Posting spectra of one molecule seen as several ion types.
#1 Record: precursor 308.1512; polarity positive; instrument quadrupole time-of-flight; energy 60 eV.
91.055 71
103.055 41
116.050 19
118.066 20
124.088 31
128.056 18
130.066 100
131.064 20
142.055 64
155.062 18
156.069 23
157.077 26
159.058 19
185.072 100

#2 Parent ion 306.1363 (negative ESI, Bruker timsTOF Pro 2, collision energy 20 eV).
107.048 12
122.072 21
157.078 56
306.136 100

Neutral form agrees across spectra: 307.1439 from 308.1512 as [M+H]+, 307.1436 from 306.1363 as [M-H]-.
Q: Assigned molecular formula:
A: C17H17N5O
Q: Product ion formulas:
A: from the [M+H]+ precursor, 185.072 C11H9N2O+; 157.077 C10H9N2+; 142.055 C9H6N2+; 124.088 C6H10N3+; 91.055 C7H7+
Q: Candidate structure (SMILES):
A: CCc1ncc(NC(=O)c2cnn(-c3ccccc3C)c2)cn1
